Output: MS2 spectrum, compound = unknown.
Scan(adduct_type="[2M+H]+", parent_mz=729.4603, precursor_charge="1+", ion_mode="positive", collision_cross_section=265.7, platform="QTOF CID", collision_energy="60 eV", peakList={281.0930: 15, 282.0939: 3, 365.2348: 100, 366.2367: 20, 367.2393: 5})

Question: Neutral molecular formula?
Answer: C22H28N4O
Question: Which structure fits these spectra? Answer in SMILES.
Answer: CCc1cccc2c(C3CCN(C(=O)CCc4cncn4C)CC3)c[nH]c12
